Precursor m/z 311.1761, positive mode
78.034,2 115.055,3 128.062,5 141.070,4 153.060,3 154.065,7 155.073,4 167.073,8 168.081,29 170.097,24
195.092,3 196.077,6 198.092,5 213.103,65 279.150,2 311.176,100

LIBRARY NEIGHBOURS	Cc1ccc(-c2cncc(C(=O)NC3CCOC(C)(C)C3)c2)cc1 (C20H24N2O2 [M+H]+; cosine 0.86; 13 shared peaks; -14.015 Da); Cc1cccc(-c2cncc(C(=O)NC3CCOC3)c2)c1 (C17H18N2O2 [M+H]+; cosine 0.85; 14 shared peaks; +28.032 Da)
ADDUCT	[M+H]+
NEUTRAL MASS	310.1681
CANDIDATE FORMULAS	C19H22N2O2 (+2.2 ppm), C18H27ClO2 (-3.7 ppm), C13H27ClN2O4 (+9.3 ppm); 25 CHNOPSFCl formulas within 10 ppm
FORMULA	C19H22N2O2
SMILES	COCC(NC(=O)c1cncc(-c2cccc(C)c2)c1)C1CC1
INSTRUMENT	Bruker timsTOF Pro 2
COLLISION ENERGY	20/40/60 eV combined
CCS	186.7
